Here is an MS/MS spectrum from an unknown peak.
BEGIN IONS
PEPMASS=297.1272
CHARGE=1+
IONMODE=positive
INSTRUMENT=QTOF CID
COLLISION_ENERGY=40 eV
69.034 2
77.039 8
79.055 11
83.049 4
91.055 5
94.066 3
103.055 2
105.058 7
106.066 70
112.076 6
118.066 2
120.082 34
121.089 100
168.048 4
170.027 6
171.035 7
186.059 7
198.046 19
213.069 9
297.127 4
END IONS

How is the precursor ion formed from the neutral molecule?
[M+H]+
What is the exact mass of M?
296.1195
What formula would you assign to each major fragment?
121.089 C8H11N+, 120.082 C8H10N+, 106.066 C7H8N+
Annotation, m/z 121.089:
C8H11N+
Best-fit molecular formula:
C14H20N2O3S
Can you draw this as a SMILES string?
CN(C)c1cccc(S(=O)(=O)N2CC(O)(C3CC3)C2)c1
